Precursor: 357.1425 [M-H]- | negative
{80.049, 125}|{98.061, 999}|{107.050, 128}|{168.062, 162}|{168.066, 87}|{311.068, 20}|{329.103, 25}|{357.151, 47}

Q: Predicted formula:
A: C17H21F3N2O3
Q: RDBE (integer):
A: 7
Q: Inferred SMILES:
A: Cc1cccc2c1OCCC2NC(=O)N1CCOC(C(F)(F)F)C1C
Q: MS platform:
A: Bruker timsTOF Pro 2
Q: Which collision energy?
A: stepped 20/40/60 eV
Q: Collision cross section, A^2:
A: 204.1
